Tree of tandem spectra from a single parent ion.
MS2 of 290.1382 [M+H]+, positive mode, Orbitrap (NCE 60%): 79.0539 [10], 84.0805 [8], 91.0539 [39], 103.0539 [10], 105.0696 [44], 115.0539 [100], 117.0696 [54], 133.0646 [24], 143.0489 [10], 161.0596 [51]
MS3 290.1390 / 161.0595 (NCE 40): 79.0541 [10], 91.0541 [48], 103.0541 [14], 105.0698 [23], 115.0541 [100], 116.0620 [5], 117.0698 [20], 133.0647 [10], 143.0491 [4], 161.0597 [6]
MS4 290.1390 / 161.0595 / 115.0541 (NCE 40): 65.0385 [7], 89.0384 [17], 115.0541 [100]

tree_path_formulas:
C16H20NO4+, minus C6H11NO2 gives C10H9O2+, minus CH2O2 gives C9H7+
Q: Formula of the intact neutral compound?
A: C16H19NO4
Q: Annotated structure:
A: O=C(O)C1CCCCN1C(=O)c1cccc2c1COCC2
